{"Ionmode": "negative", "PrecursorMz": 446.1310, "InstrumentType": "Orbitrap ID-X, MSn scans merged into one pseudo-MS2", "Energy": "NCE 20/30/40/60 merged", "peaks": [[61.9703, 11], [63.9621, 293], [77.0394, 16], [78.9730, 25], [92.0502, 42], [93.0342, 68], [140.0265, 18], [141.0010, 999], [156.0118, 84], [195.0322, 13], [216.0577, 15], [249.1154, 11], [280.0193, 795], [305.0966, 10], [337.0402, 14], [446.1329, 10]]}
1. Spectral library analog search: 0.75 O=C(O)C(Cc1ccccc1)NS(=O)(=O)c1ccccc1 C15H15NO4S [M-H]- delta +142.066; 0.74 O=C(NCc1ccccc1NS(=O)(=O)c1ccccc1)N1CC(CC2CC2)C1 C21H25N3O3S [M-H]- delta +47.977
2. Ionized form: [M-H]-
3. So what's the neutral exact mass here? 447.1383
4. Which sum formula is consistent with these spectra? C22H26ClN3O3S
5. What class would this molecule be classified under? Benzene and substituted derivatives / Sulfanilides
6. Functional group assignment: amide, aniline nitrogen, sulfonamide, benzene ring, aryl chloride
7. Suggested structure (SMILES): Cc1cc(Cl)ccc1N(CC(=O)NN=C1CCCCCC1)S(=O)(=O)c1ccccc1
